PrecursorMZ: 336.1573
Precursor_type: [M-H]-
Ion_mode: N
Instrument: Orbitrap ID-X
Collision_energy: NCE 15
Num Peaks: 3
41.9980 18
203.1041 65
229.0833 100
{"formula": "C17H19N7O", "smiles": "Cc1ccc(NC(=O)NCCNc2ccc(-n3cccn3)nn2)cc1"}
